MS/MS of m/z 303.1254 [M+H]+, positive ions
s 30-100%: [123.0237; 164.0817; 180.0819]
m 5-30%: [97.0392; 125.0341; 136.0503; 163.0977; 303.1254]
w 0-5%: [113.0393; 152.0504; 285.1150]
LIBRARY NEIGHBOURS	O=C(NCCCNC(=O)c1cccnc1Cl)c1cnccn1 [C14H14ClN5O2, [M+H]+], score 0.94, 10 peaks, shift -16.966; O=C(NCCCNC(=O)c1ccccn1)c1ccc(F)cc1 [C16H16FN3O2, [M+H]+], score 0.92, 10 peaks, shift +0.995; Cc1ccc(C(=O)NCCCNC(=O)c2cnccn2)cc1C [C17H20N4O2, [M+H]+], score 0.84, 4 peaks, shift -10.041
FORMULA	C15H15FN4O2
SMILES	O=C(NCCCNC(=O)c1ccccc1F)c1cnccn1
INSTRUMENT	Orbitrap ID-X
COLLISION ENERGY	NCE 20/30/60 merged
